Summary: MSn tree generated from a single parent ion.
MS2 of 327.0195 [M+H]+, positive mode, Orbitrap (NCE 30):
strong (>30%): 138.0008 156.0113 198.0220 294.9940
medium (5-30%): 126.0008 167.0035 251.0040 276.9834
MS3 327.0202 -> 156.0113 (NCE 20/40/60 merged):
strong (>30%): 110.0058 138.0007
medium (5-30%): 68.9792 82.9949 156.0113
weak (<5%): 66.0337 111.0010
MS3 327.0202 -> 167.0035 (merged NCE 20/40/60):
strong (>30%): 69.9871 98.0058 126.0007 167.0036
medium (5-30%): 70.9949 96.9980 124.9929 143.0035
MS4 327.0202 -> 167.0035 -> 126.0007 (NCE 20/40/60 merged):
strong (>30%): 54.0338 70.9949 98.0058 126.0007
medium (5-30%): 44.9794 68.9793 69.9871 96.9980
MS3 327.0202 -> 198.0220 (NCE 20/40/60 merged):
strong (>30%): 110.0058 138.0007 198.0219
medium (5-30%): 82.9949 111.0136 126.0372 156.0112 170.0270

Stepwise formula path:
C13H12ClN2O4S+ -(C7H6ClNO2)-> C6H6NO2S+
C13H12ClN2O4S+ -(C5H4ClNO)-> C8H8NO3S+
What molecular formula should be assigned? C13H11ClN2O4S. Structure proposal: c1(Cl)cncc(OCC(=O)Nc2ccsc2C(=O)OC)c1.
